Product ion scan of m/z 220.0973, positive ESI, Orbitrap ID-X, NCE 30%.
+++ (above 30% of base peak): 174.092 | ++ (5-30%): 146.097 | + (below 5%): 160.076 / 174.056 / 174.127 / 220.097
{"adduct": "[M+H]+", "formula": "C12H13NO3", "fragments": "174.092 C11H12NO+, 146.097 C10H12N+", "smiles": "N1(C)C(=O)CC(C)(C(=O)O)c2ccccc21", "name": "1,4-dimethyl-2-oxo-1,2,3,4-tetrahydroquinoline-4-carboxylic acid"}
